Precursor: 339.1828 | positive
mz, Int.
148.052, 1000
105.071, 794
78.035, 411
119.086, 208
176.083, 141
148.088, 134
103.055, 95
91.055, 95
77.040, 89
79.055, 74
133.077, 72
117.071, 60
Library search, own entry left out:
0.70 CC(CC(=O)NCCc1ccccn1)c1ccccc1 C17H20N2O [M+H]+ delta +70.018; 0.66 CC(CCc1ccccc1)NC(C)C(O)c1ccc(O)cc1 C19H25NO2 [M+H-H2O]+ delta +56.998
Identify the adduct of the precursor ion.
[M+H]+
Formulas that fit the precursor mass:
C16H31FO2S2 (+1.7 ppm), C19H22N4O2 (+3.7 ppm), C15H28ClFN2O3 (-5.1 ppm); 36 CHNOPSFCl formulas within 10 ppm
State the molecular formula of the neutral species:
C19H22N4O2
Which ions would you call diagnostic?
91.055 = benzyl/tropylium, 77.040 = phenyl
Suggested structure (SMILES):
Cc1ccc(CCC(=O)NCCCn2nc3ccccn3c2=O)cc1
Q: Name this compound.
3-(4-methylphenyl)-N-(3-{3-oxo-2H,3H-[1,2,4]triazolo[4,3-a]pyridin-2-yl}propyl)propanamide
MS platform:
Bruker timsTOF Pro 2
Collision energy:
60 eV
